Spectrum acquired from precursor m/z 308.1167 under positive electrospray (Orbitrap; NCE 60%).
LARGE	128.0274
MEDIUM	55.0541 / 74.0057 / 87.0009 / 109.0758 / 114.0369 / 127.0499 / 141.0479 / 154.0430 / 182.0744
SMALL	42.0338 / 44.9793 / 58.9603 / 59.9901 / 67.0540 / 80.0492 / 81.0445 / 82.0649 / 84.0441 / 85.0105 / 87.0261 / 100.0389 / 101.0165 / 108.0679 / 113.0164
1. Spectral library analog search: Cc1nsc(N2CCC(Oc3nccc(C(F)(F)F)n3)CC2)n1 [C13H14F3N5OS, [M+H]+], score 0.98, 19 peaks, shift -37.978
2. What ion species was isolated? [M+H]+
3. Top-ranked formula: C13H17N5O2S
4. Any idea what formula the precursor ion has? C13H18N5O2S+
5. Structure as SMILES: COc1cnc(OC2CCN(c3nc(C)ns3)CC2)nc1
